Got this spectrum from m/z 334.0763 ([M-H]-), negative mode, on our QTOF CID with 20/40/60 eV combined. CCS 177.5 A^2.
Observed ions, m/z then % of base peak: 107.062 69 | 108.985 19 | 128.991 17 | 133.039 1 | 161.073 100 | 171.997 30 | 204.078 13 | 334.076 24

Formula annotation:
C16H15ClFN3O2
Candidate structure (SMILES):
Cc1ccc(NC(=O)CCNC(=O)c2ccc(Cl)cc2F)nc1
